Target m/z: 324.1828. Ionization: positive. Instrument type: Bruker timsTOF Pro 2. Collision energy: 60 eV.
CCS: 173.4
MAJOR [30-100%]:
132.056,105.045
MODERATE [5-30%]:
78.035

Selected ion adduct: [M+H]+
Mass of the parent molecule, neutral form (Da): 323.1746
Candidate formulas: C15H30FNOS2 (+0.7 ppm), C18H21N5O (+2.8 ppm), C15H31ClNO2P (-8.0 ppm); 21 CHNOPSFCl formulas within 10 ppm
Formula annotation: C18H21N5O
Identify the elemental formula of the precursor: C18H22N5O+
MS2 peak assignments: 132.056 C7H6N3+
Can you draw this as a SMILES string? n12cc(CNc3ccc(C(=O)N(CC)CC)cc3)cnc1ccn2
